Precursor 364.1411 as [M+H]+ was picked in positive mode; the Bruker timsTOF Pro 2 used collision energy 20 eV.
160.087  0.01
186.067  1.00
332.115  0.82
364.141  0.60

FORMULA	C19H17N5O3
NEUTRAL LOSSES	CH4O (methanol) to 332.115
SMILES	COCc1nc2cc(NC(=O)c3cnn(-c4ccccn4)c3C)ccc2o1
NAME	N-[2-(methoxymethyl)-1,3-benzoxazol-5-yl]-5-methyl-1-(pyridin-2-yl)-1H-pyrazole-4-carboxamide
